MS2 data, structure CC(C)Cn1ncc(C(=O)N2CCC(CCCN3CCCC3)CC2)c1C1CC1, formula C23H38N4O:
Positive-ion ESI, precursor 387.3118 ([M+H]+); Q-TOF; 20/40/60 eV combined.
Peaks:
# M, 5-30%
163.1236 [C10H15N2+] 80.0497 [C5H6N+]
# S, 30-100%
387.3132 [C23H39N4O+] 191.1186 [C11H15N2O+] 135.0558 [C7H7N2O+] 107.0607 [C6H7N2+]
CCS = 198.2
